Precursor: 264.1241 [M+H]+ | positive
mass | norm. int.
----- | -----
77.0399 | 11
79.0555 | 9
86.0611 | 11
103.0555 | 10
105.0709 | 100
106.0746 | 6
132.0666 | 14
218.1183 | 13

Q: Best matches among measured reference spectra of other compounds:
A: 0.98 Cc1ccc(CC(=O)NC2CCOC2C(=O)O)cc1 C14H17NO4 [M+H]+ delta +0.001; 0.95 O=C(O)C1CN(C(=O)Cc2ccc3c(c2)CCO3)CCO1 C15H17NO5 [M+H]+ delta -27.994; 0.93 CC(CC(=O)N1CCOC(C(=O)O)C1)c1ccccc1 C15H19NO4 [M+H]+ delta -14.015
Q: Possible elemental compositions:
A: C7H14F5N5 (-0.4 ppm), C12H22FNS2 (-3.6 ppm), C14H17NO4 (+4.0 ppm), C12H19F2NOS (+4.9 ppm), C14H18ClN3 (-8.0 ppm); 16 CHNOPSFCl formulas within 10 ppm
Q: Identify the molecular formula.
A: C14H17NO4
Q: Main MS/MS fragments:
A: 218.1183 C13H16NO2+, 132.0666 C5H10NO3+, 105.0709 C8H9+, 103.0555 C8H7+, 86.0611 C4H8NO+, 79.0555 C6H7+, 77.0399 C6H5+
Q: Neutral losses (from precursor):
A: CH2O2 (formic acid (or H2O + CO)) to 218.1183
Q: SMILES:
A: CC(C(=O)NC1CCOC1C(=O)O)c1ccccc1
Q: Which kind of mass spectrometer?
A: Bruker timsTOF Pro 2
Q: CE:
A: 20/40/60 eV combined
Q: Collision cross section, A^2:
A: 157.4
